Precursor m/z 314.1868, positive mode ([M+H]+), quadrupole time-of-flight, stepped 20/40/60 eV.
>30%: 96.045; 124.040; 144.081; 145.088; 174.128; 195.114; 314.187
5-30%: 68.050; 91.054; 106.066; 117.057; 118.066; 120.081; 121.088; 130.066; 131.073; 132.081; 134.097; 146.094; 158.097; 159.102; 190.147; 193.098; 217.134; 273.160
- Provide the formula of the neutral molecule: C18H23N3O2
- Assigned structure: CCC1CN(C)c2ccccc2CN1C(=O)c1oc(C)nc1C
- Any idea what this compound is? 4-(2,4-dimethyl-1,3-oxazole-5-carbonyl)-3-ethyl-1-methyl-2,3,4,5-tetrahydro-1H-1,4-benzodiazepine
